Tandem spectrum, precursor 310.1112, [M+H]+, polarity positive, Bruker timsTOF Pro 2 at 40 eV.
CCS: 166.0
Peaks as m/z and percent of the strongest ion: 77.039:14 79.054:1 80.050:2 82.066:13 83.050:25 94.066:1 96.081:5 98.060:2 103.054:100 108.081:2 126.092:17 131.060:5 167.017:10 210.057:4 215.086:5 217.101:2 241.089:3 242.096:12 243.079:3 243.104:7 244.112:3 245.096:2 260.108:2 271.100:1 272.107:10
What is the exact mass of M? 309.1035
Which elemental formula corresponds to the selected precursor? C15H20NO4S+
Main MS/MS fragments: 210.057 C10H12NO2S+, 167.017 C8H7O2S+, 126.092 C7H12NO+, 103.054 C8H7+, 96.081 C6H10N+, 83.050 C5H7O+, 82.066 C5H8N+, 77.039 C6H5+
Note: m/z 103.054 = C8H7+
Do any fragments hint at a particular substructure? 77.039 = phenyl
Molecular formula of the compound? C15H19NO4S
Compute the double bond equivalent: 7
Can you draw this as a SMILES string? C=Cc1ccc(S(=O)(=O)N2CCOCC23CCOC3)cc1
